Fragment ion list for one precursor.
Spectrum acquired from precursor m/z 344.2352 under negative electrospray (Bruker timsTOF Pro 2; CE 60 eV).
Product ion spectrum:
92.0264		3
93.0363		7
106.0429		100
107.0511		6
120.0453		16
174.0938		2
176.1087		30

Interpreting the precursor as [M-H]- gives M = 344.2352 + 1.0073, i.e. 345.2425 Da.
Formula: C20H31N3O2, +2.5 ppm, RDBE 7 (one of 14 candidates at 10 ppm).
Fragment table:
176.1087 C11H14NO-, loss of C9H16N2O
120.0453 C7H6NO-, loss of C13H24N2O
107.0511 C7H7O-, loss of C13H23N3O
93.0363 C6H5O-, loss of C14H25N3O
Likely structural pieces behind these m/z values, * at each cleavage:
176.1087 *N(Cc1cccc(O)c1)CC1CC1
120.0453 *N(*)Cc1cccc(O)c1
107.0511 *Cc1cccc(O)c1
93.0363 *c1cccc(O)c1
Solution: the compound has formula C20H31N3O2 and SMILES CC1CCCCN1CCNC(=O)N(Cc1cccc(O)c1)CC1CC1.
